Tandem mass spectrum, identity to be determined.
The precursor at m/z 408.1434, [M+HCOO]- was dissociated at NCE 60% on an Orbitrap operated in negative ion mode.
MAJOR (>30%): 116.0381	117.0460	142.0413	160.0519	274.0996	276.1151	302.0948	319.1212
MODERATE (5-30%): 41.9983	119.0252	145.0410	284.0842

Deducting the [M+HCOO]- adduct from the precursor gives 408.1434 - 44.9982 = 363.1452 Da.
Got 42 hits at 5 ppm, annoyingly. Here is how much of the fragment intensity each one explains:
C13H20F3N7S -0.3 ppm, 93%
C15H18FN7O3 -0.9 ppm, 100%
C18H17N7O2 +2.3 ppm, 100%
C16H22N5O3P -2.3 ppm, 81%
Parsimony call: C18H17N7O2 (+2.3 ppm, RDBE 14) beats C15H18FN7O3, which covers the fragments equally but needs more heteroatom kinds.
Going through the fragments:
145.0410 C8H5N2O-, loss of C11H13N5O3
41.9983 CNO-, loss of C18H18N6O3; cyanate
Annotation: NC(=O)C1Cc2ccccc2CN1C(=O)c1cccc(-n2nnnc2N)c1, C18H17N7O2
